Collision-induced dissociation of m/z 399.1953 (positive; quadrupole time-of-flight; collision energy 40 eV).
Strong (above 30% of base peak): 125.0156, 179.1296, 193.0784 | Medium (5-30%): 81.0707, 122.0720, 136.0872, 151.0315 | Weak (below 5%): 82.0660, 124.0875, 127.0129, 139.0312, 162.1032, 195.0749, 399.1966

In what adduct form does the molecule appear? [M+H]+. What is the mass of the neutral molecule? 398.1873. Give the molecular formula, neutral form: C22H27ClN4O. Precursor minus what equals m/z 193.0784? C10H14N4O. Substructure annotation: amide, benzene ring, aryl chloride. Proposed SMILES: c1cnnc(N2CCCN(C(=O)C3(c4cccc(Cl)c4)CCCCC3)CC2)c1. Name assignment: 1-[1-(3-chlorophenyl)cyclohexanecarbonyl]-4-(pyridazin-3-yl)-1,4-diazepane.
